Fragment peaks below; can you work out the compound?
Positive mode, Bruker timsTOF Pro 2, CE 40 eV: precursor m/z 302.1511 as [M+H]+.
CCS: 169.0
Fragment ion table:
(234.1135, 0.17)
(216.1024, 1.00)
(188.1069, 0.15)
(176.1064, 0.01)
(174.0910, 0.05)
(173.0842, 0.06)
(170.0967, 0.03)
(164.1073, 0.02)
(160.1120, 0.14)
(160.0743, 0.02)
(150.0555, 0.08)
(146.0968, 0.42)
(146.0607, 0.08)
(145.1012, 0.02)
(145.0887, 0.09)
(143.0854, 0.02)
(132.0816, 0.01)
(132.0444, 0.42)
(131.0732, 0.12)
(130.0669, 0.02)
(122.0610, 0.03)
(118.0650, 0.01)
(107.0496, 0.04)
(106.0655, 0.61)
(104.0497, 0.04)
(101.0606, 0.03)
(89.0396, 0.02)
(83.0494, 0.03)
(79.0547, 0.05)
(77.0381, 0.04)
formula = C16H19N3O3
smiles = CC(C)(CC(=O)Nc1cccc(Cn2cccn2)c1)C(=O)O
